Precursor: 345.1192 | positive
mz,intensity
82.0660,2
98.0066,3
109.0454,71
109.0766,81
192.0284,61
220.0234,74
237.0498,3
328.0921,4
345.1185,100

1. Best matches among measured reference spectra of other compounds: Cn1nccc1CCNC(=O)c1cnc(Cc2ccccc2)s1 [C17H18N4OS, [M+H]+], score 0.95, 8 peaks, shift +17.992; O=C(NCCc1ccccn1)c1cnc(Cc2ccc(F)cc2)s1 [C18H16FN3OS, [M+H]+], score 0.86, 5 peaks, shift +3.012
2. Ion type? [M+H]+
3. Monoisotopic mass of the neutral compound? 344.1107
4. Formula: C17H17FN4OS
5. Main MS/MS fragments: 328.0921 C17H15FN3OS+; 220.0234 C11H7FNOS+; 192.0284 C10H7FNS+; 109.0766 C6H9N2+; 109.0454 C7H6F+
6. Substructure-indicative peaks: 109.0454 = fluorobenzyl
7. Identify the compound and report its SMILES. Cn1nccc1CCNC(=O)c1cnc(Cc2ccccc2F)s1
8. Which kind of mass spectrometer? Bruker timsTOF Pro 2
9. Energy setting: stepped 20/40/60 eV
